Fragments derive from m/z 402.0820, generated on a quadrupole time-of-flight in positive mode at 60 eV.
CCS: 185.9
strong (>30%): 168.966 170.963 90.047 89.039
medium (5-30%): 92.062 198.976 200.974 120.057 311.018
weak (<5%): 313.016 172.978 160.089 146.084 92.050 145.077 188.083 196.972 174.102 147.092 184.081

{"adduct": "[M+H]+", "neutral_mass": "401.0739", "precursor_ion": "C19H21BrN3O2+", "formula": "C19H20BrN3O2", "smiles": "COc1ccc(Br)cc1CN(C)Cc1cc(=O)n2cc(C)ccc2n1", "name": "2-({[(5-bromo-2-methoxyphenyl)methyl](methyl)amino}methyl)-7-methyl-4H-pyrido[1,2-a]pyrimidin-4-one"}
